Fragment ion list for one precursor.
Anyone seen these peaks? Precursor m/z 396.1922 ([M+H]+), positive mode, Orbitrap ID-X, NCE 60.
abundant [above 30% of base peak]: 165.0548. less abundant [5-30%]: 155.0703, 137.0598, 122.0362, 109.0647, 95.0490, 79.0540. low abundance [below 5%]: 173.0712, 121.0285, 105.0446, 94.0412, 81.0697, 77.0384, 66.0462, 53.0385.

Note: [M+H]+ assumed; M = 396.1922 - 1.0073 = 395.1849 Da.
Tolerance 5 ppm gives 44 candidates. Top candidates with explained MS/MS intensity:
C15H25N9O2S -0.7 ppm, 100%
C22H25N3O4 +1.1 ppm, 100%
C19H26FN3O5 -1.8 ppm, 100%
Tie-break: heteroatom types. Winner C22H25N3O4 (+1.1 ppm, RDBE 12); runner-up C15H25N9O2S needs more element kinds.
Can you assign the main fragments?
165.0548 C9H9O3+, loss of C13H17N3O
137.0598 C8H9O2+, loss of C14H17N3O2
122.0362 C7H6O2+, loss of C15H20N3O2
109.0647 C7H9O+, loss of C15H17N3O3
95.0490 C6H7O+, loss of C16H19N3O3
94.0412 C6H6O+, loss of C16H20N3O3
79.0540 C6H7+, loss of C16H19N3O4
77.0384 C6H5+, loss of C16H21N3O4; phenyl
Is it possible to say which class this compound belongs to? Piperazines
Our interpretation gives vesnarinone (C22H25N3O4): COc1ccc(C(=O)N2CCN(c3ccc4c(c3)CCC(=O)N4)CC2)cc1OC
